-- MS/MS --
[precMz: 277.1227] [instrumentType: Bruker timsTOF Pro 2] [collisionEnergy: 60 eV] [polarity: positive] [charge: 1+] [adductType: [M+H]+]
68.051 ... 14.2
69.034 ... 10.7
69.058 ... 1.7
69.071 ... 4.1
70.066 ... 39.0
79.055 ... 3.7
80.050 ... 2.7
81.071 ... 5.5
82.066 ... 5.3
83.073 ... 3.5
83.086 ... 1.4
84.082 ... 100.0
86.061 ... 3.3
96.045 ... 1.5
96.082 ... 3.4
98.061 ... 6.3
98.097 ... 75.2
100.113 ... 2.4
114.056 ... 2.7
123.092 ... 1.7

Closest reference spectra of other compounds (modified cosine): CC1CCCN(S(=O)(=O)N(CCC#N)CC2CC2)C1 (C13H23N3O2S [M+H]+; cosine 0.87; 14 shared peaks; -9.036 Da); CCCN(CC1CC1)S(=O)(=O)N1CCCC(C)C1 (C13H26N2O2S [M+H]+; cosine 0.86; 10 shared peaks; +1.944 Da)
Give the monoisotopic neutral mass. 276.1144
Empirical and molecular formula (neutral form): C11H20N2O4S
Are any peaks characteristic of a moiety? 84.082 = tetrahydropyridinium (piperidine type); 70.066 = pyrrolinium (proline/pyrrolidine immonium)
Propose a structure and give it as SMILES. CC1CCCN(S(=O)(=O)N2CCC(C(=O)O)C2)C1
Name: 1-[(3-methylpiperidin-1-yl)sulfonyl]pyrrolidine-3-carboxylic acid
